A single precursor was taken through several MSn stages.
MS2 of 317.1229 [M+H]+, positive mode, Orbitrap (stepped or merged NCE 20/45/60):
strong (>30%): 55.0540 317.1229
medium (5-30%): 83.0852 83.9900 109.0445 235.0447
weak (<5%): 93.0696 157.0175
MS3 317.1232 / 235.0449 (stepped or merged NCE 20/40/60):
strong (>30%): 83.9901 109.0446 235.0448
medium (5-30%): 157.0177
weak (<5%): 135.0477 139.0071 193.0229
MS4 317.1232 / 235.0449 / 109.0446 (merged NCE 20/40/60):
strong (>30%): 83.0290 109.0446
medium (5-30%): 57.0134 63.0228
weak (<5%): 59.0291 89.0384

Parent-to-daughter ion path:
C16H18FN4S+, minus C6H10 gives C10H8FN4S+, minus C3H2N4S gives C7H6F+
FORMULA: C16H17FN4S
SMILES: Fc1ccc(Cc2nnc3sc(C4CCCCC4)nn23)cc1
NAME: 6-cyclohexyl-3-(4-fluorobenzyl)[1,2,4]triazolo[3,4-b][1,3,4]thiadiazole
